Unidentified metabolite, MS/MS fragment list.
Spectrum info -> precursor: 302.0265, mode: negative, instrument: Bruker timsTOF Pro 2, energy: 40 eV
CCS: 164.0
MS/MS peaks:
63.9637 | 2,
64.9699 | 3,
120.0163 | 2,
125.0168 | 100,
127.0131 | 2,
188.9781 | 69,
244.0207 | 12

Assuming [M-H]-, what neutral mass results? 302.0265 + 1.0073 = 303.0338 Da.
Searched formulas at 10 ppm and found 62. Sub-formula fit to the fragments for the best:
C7H11F2N3O6S +0.4 ppm, 100%
C12H14ClNO4S +1.9 ppm, 98%
C10H13N3O4S2 -3.2 ppm, 100%
C8H7F2N7O2S -4.0 ppm, 100%
C10H10FN3O5S +4.1 ppm, 100%
Although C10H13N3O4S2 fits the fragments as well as C12H14ClNO4S does, the formula is C12H14ClNO4S (+1.9 ppm, RDBE 6).
Main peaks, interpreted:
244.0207 C10H11ClNO2S-, loss of C2H2O2
188.9781 C7H6ClO2S-, loss of C5H7NO2
125.0168 C7H6Cl-, loss of C5H7NO4S
64.9699 HO2S-, loss of C12H12ClNO2
Fragments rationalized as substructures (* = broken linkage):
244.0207 *N(CC=C)S(=O)(=O)c1cc(Cl)ccc1C
188.9781 *S(=O)(=O)c1cc(Cl)ccc1C
125.0168 *c1cc(Cl)ccc1C
Formula C12H14ClNO4S - structure C=CCN(CC(=O)O)S(=O)(=O)c1cc(Cl)ccc1C.
